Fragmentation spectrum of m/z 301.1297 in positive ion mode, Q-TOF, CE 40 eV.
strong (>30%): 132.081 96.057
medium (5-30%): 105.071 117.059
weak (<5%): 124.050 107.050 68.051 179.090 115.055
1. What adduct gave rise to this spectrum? [M+H]+
2. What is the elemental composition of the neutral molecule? C15H16N4O3
3. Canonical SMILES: Cc1n[nH]c(CC(=O)N2CCc3ccccc3C2C(=O)O)n1
4. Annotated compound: 2-[2-(3-methyl-1H-1,2,4-triazol-5-yl)acetyl]-1,2,3,4-tetrahydroisoquinoline-1-carboxylic acid
